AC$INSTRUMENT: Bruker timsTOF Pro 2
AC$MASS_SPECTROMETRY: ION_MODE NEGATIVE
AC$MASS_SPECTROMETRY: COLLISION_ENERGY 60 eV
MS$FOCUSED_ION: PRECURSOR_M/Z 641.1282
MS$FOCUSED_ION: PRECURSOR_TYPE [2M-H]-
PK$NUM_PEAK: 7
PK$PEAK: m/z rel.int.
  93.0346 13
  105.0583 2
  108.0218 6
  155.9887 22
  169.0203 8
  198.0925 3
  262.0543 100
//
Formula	C15H15NO5S
Smiles	Cc1cccc(NS(=O)(=O)c2ccc(OCC(=O)O)cc2)c1
